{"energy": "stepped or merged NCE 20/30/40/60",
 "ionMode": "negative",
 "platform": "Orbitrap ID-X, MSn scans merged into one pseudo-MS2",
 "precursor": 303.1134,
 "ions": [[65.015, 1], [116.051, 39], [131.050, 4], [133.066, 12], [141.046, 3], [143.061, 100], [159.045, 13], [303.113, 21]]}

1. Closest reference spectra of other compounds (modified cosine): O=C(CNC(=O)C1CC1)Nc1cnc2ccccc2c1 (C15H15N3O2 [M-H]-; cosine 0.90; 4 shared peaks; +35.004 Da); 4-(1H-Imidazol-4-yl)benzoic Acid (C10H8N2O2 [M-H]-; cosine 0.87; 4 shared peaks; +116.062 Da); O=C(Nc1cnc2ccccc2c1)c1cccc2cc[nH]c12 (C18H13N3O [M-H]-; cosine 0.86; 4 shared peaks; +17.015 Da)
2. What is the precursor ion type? [M-H]-
3. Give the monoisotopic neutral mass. 304.1212
4. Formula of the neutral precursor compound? C19H16N2O2
5. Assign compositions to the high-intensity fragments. 159.045 C10H7O2-; 143.061 C9H7N2-; 116.051 C8H6N-
6. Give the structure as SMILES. O=C(Nc1cnc2ccccc2c1)C1CCOc2ccccc21
7. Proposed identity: N-(quinolin-3-yl)-3,4-dihydro-2H-1-benzopyran-4-carboxamide
